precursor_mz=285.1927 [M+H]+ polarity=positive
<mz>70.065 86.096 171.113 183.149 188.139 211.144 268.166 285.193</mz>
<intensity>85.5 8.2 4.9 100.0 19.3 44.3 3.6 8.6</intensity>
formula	C13H24N4O3
smiles	CC(C)CC(NC(=O)C1CCCN1)C(=O)NCC(N)=O
name	Melanostatin
reported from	Streptomyces clavifer
instrument	Orbitrap ID-X
collision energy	20% (normalized)
